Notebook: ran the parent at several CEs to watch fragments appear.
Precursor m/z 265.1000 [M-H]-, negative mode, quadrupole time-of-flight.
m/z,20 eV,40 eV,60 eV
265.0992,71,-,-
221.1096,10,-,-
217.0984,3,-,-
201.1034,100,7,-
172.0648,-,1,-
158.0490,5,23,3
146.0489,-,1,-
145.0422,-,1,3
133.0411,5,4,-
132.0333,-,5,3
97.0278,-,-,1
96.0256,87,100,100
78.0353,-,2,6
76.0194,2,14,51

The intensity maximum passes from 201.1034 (C12H13N2O-) at low energy to 96.0256 (C5H3FN-) at high energy.
FORMULA	C13H15FN2O3
SMILES	O=C(NC1(C(=O)O)CCCCC1)c1ccncc1F
